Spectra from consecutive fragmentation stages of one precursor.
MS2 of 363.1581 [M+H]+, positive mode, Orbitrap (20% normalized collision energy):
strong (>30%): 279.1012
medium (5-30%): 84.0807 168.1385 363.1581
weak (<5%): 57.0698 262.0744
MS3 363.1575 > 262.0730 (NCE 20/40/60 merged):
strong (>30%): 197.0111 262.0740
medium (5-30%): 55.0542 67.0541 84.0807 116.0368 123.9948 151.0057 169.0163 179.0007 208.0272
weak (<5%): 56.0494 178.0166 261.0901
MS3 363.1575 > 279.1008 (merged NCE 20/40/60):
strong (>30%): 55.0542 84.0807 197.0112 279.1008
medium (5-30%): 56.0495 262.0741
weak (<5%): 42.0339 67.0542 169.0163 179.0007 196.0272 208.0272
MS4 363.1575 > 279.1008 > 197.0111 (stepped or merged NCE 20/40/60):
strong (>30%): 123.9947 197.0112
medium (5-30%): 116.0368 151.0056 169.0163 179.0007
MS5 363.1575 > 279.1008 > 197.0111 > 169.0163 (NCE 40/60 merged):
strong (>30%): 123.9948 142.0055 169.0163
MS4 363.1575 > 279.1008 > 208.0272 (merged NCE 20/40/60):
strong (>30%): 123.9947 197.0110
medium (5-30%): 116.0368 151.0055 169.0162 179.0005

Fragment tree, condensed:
C18H24ClN4O2+ -(C5H11NO)-> C13H13ClN3O+
C18H24ClN4O2+ -(C5H8O)-> C13H16ClN4O+ -(C4H9N)-> C9H7ClN3O+
{"formula": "C18H23ClN4O2", "smiles": "CC(C)CC(=O)N1CCC(NC(=O)c2cc3cc(Cl)ccn3n2)CC1"}
